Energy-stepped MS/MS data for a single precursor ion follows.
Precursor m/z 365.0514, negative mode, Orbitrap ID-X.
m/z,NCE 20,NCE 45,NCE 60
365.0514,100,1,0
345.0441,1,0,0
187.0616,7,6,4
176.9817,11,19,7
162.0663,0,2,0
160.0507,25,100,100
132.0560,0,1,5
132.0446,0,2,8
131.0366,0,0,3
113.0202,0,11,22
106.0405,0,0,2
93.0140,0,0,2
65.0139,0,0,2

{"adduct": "[M-H]-", "fragments": "113.0202 C6H3F2-", "formula": "C15H12F2N4O3S", "name": "7-[(3,5-difluorophenyl)sulfonyl]-5,6,7,8-tetrahydropyrazolo[1,5-a]pyrido[4,3-d]pyrimidin-9(1H)-one", "smiles": "c1c(F)cc(F)cc1S(=O)(=O)N1CCc2nc3cc[nH]n3c(=O)c2C1"}
